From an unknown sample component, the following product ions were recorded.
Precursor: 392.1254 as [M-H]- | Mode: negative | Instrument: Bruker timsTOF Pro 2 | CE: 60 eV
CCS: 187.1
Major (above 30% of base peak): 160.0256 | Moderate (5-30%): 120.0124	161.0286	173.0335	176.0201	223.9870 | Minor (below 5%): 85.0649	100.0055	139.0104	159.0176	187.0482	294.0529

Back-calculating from [M-H]-, 392.1254 + 1.0073 yields a neutral mass of 393.1327 Da.
Neutral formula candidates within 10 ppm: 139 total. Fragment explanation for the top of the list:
C14H19N9O3S -1.2 ppm, 100%
C16H22F3N3O3S -1.8 ppm, 100%
C13H23N5O7S +2.2 ppm, 100%
C18H20FN3O6 -2.4 ppm, 100%
The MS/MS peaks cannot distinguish C16H22F3N3O3S from C14H19N9O3S. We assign C16H22F3N3O3S (-1.8 ppm error, RDBE 6).
What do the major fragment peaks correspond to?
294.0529 C10H11F3N3O2S-, loss of C6H10O
223.9870 C6H3F3N2O2S-, loss of C10H18NO
173.0335 C7H4F3N2-, loss of C9H17NO3S
139.0104 C6HF2N2-, loss of C10H20FNO3S
120.0124 C3H6NO2S-, loss of C13H15F3N2O
85.0649 C5H9O-, loss of C11H12F3N3O2S
Fragment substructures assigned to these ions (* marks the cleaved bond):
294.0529 *Nc1ncc(S(=O)(=O)N2CCCC2)cc1C(F)(F)F
223.9870 *Nc1ncc(S(*)(=O)=O)cc1C(F)(F)F
173.0335 *CNc1ncc(*)cc1C(F)(F)F
85.0649 *CC1(O)CCC1
The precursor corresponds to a C16H22F3N3O3S species with structure O=S(=O)(c1cnc(NCCC2(O)CCC2)c(C(F)(F)F)c1)N1CCCC1.
